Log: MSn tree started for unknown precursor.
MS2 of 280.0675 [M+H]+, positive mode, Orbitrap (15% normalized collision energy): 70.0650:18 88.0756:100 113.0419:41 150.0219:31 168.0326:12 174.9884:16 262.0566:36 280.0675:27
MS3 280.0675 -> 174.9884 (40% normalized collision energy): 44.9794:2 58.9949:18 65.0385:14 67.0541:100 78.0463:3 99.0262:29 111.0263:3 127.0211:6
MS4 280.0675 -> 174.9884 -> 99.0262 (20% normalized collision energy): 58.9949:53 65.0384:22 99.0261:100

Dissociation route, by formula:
C10H18NO4S2+ -(C4H11NO2)-> C6H7O2S2+ -(CO2S)-> C5H7S+
1. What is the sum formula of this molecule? C10H17NO4S2
2. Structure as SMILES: Cc1cc(S(=O)(=O)N(CCO)CCO)sc1C
